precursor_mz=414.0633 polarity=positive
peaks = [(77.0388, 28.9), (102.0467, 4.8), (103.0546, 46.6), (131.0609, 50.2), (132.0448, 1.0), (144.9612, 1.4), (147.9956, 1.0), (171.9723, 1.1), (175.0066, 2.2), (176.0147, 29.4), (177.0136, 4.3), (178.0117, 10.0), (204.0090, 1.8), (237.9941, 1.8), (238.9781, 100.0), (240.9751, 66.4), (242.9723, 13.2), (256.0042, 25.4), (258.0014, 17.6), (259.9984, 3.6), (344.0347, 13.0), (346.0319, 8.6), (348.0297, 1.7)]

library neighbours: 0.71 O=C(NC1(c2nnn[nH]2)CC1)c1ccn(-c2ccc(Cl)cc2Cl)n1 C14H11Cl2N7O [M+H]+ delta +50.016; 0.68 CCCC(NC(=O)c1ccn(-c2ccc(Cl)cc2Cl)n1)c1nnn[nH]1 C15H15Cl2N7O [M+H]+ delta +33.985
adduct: [M+H]+
formula: C18H13Cl2N7O
fragments: 344.0347 C17H12Cl2N3O+, 256.0042 C10H8Cl2N3O+, 238.9781 C10H5Cl2N2O+, 77.0388 C6H5+
rdbe: 15
smiles: O=C(NC(c1ccccc1)c1nn[nH]n1)c1ccn(-c2ccc(Cl)cc2Cl)n1
instrument: Bruker timsTOF Pro 2
collision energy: 20/40/60 eV combined
ccs: 198.4
